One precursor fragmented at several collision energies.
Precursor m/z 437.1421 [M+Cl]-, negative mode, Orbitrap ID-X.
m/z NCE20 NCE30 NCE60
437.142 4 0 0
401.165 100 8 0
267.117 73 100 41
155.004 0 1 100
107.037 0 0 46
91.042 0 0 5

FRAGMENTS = 401.165 C20H25N4O3S-; 267.117 C13H19N2O2S-
FORMULA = C20H26N4O3S
SMILES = CC1CC(C)CN(S(=O)(=O)c2ccc(NC(=O)NCc3cccnc3)cc2)C1
